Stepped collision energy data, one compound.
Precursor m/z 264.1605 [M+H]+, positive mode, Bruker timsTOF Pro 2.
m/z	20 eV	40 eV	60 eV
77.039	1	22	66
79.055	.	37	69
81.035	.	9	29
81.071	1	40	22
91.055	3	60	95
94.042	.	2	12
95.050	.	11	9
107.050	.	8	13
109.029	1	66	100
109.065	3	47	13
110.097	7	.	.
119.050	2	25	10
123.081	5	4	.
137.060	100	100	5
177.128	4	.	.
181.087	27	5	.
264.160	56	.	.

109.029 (C6H5O2+) becomes the base peak at high energy, while 137.060 (C8H9O2+) holds that role at low energy.
FRAGMENTS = 181.087 C10H13O3+; 137.060 C8H9O2+; 119.050 C8H7O+; 109.065 C7H9O+; 109.029 C6H5O2+; 107.050 C7H7O+; 95.050 C6H7O+; 94.042 C6H6O+
FORMULA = C15H21NO3
SMILES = CC(C)c1ccoc1C(=O)N1CCOC(C2CC2)C1
